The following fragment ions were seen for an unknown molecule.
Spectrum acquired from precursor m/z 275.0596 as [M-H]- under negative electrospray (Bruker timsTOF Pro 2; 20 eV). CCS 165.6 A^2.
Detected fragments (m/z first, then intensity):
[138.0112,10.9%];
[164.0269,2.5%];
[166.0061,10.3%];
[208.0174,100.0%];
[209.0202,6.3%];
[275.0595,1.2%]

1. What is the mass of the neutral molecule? 276.0666
2. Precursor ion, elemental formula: C14H12ClN2O2-
3. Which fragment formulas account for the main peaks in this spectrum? 166.0061 C8H5ClNO-; 138.0112 C7H5ClN-
4. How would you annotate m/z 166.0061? C8H5ClNO-
5. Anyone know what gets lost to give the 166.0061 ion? C6H7NO
6. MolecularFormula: C14H13ClN2O2
7. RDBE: 9
8. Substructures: amide, benzene ring, aryl chloride
9. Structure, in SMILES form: O=C(NCc1ccc(Cl)cc1)c1conc1C1CC1
